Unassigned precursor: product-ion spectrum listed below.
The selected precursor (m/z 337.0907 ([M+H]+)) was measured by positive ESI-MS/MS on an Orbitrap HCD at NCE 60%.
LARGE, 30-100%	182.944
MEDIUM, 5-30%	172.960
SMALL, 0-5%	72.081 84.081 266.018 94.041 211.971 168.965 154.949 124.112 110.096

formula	C16H21BrN2O
smiles	O=C(c1cccc(Br)c1)N1CCC(N2CCCC2)CC1
